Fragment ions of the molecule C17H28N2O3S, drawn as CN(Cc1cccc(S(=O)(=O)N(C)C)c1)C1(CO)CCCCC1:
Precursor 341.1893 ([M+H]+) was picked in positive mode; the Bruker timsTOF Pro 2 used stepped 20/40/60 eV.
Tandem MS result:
341.1898(11) (C17H29N2O3S+) / 231.0983(6) / 229.1013(100) (C10H17N2O2S+) / 200.0619(3) / 198.0587(33) (C9H12NO2S+) / 155.0165(30) (C7H7O2S+) / 150.0916(3) / 95.0858(18) (C7H11+) / 93.0699(2) (C7H9+) / 91.0545(65) (C7H7+) / 67.0546(4) (C5H7+) / 65.0389(3) (C5H5+)
